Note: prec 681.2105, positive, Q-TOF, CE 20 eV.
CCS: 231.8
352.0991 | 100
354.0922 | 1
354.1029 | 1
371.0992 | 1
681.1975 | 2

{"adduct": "[2M+Na]+", "formula": "C15H20FNO4S", "precursor_ion": "C30H40F2N2NaO8S2+"}
